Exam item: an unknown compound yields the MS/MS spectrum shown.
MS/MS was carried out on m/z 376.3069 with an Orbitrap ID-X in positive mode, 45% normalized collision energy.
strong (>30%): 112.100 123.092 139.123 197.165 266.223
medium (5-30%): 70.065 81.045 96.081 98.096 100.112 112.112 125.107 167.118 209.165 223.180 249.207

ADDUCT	[M+H]+
FORMULA	C21H37N5O
SMILES	CC(C(=O)N1CCCCCC1)N1CCCN(Cc2nccn2C(C)C)CC1
